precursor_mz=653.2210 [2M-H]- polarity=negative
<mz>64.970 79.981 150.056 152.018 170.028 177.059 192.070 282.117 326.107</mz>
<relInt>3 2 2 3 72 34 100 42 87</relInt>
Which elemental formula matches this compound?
C15H21NO5S
Write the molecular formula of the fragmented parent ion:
C30H41N2O10S2-
Give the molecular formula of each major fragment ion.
326.107 C15H20NO5S-, 282.117 C14H20NO3S-, 192.070 C7H14NO3S-, 177.059 C7H13O3S-, 170.028 C7H8NO2S-, 64.970 HO2S-
Name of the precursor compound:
3-{[2-(oxan-4-yl)ethanesulfonamido]methyl}benzoic acid
Structure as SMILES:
C(CS(=O)(=O)NCc1cccc(C(=O)O)c1)C1CCOCC1
Instrument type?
Bruker timsTOF Pro 2
Which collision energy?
60 eV
Collision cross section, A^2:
240.5
